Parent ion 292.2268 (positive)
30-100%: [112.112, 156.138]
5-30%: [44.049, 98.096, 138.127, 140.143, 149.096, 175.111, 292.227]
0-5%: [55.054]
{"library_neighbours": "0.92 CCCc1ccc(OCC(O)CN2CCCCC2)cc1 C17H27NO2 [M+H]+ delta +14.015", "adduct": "[M+H]+", "candidate_formulas": "C18H29NO2 (-1.0 ppm), C13H30ClN5 (+1.9 ppm), C11H29N7S (-3.4 ppm), C11H26FN7O (+4.2 ppm), C15H30FNO3 (-5.0 ppm)", "formula": "C18H29NO2", "smiles": "Cc1cc(C)c(C)c(OCC(O)CN2CCCCC2C)c1", "instrument": "Orbitrap ID-X", "collision_energy": "NCE 45"}
